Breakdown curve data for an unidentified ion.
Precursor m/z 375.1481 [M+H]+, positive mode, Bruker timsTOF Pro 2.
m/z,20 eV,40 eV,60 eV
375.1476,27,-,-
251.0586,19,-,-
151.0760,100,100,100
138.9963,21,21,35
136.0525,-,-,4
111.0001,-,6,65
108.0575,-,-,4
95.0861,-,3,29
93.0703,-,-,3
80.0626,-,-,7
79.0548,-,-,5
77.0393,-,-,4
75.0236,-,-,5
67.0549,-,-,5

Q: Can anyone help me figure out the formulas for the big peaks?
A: 251.0586 C12H12ClN2O2+, 151.0760 C9H11O2+, 138.9963 C7H4ClO+, 111.0001 C6H4Cl+, 95.0861 C7H11+
Q: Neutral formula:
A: C20H23ClN2O3
Q: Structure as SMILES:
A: C1CN(C(=O)c2cc(CC)c(CC)o2)CCN1C(=O)c1cccc(Cl)c1
